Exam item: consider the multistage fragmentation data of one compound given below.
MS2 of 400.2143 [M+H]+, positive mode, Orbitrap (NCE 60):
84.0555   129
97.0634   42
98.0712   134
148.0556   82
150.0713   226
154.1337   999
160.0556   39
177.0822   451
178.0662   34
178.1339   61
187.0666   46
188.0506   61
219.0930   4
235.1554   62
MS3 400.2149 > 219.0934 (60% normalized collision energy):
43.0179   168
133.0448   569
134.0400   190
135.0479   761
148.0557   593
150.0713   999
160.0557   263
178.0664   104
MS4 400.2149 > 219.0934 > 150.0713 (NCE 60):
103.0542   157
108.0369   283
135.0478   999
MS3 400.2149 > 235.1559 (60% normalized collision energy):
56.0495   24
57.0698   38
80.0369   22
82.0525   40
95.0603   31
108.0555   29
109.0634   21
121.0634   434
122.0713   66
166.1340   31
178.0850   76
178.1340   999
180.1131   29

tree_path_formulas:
C21H27FN5O2+ -(C9H15N3O)-> C12H12FN2O+ -(C3H3NO)-> C9H9FN+
C21H27FN5O2+ -(C9H8FNO)-> C12H19N4O+
Formula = C21H26FN5O2
Smiles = CC(=O)NC(Cc1c[nH]c2cc(F)ccc12)C(=O)Nc1cc(CC(C)(C)C)[nH]n1
Name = N-[3-(2,2-dimethylpropyl)-1H-pyrazol-5-yl]-2-acetamido-3-(6-fluoro-1H-indol-3-yl)propanamide
